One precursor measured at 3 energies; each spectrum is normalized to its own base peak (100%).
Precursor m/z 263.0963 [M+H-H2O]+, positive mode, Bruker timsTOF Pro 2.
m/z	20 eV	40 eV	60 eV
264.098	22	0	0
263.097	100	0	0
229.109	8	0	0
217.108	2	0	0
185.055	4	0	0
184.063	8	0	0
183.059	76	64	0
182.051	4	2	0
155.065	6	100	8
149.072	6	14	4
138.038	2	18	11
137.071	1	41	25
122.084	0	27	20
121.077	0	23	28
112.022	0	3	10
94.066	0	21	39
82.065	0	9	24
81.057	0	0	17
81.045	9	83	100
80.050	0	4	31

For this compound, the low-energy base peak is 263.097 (C12H15N4OS+) and the high-energy base peak is 81.045 (C4H5N2+).
Annotate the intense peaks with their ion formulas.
183.059 C8H11N2OS+; 155.065 C7H11N2S+; 149.072 C8H9N2O+; 138.038 C7H8NS+; 137.071 C7H9N2O+; 122.084 C7H10N2+; 121.077 C7H9N2+; 94.066 C6H8N+
Identify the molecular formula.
C12H16N4O2S
Output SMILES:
S1CC(C(=O)NCc2cc[nH]n2)N2C(=O)CCC12C
